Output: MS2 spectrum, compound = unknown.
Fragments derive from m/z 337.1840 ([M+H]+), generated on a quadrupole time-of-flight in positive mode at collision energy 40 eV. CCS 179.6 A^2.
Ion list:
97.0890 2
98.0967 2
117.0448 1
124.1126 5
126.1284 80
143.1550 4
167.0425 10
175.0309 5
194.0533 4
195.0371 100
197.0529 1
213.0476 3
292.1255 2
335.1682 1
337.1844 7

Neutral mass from [M+H]+: 337.1840 - 1.0073 = 336.1767 Da.
Candidate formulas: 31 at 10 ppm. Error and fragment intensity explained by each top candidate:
C12H28N6OS2 +0.4 ppm, 46%
C17H22F2N4O +1.7 ppm, 97%
C11H24N6O6 +2.9 ppm, 90%
Second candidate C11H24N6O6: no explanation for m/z 175.0309. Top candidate C17H22F2N4O: C9H4FN2O+.
Assigned: C17H22F2N4O; ppm error +1.7; rings + double bonds 8.
Observed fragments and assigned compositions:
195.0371 C9H5F2N2O+, loss of C8H18N2
194.0533 C9H6F2N3+, loss of C8H17NO
175.0309 C9H4FN2O+, loss of C8H19FN2
167.0425 C8H5F2N2+, loss of C9H18N2O
143.1550 C8H19N2+, loss of C9H4F2N2O
126.1284 C8H16N+, loss of C9H7F2N3O
124.1126 C8H14N+, loss of C9H9F2N3O
Suggested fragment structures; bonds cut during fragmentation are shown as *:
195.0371 *C(=O)c1cccc2[nH]c(C(F)F)nc12
167.0425 *c1cccc2[nH]c(C(F)F)nc12
143.1550 *NCC1CCN(CC)CC1
126.1284 *CC1CCN(CC)CC1
The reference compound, CCN1CCC(CNC(=O)c2cccc3[nH]c(C(F)F)nc23)CC1, has the formula C17H22F2N4O.
